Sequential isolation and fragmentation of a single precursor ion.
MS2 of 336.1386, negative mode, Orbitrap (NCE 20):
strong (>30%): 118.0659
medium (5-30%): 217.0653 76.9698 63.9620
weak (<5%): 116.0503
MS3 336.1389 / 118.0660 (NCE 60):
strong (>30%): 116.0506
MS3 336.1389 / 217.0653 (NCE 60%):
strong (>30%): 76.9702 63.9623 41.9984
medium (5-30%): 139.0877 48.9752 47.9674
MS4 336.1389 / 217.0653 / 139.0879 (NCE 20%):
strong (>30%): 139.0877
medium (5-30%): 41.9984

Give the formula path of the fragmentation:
C16H22N3O3S-, minus C8H14N2O3S gives C8H8N-
C16H22N3O3S-, minus C8H9N gives C8H13N2O3S-, minus CH2O2S gives C7H11N2O-
Adduct: [M-H]-
Formula: C16H23N3O3S
Smiles: CS(=O)(=O)NCC1CCCCN1C(=O)N1CCc2ccccc21
